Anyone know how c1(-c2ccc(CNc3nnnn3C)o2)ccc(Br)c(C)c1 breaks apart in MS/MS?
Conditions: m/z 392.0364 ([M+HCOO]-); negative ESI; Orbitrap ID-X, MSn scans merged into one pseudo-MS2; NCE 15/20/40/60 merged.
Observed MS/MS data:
(42.0095, 99)
(44.9976, 15)
(138.0672, 3)
(346.0308, 100)
